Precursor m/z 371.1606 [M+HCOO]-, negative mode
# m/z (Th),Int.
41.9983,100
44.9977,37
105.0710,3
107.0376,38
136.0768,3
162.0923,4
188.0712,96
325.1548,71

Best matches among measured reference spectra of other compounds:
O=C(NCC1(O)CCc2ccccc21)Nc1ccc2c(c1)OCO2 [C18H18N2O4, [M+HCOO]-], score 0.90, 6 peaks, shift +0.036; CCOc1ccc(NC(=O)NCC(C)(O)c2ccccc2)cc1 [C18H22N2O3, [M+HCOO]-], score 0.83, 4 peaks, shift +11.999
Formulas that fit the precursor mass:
C15H26F3O2P (+0.4 ppm), C13H23N6O2P (+1.2 ppm), C17H24F2N2S (-1.3 ppm), C19H22N2O3 (-2.0 ppm), C19H25ClF2 (+3.4 ppm); 20 CHNOPSFCl formulas within 5 ppm
Empirical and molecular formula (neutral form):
C19H22N2O3
Moieties:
alcohol; urea; benzene ring
Structure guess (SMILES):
CCOc1ccc(NC(=O)NCC2(O)Cc3ccccc3C2)cc1
Which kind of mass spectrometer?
Orbitrap ID-X, MSn scans merged into one pseudo-MS2
Which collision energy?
NCE 15/20/40/60 merged
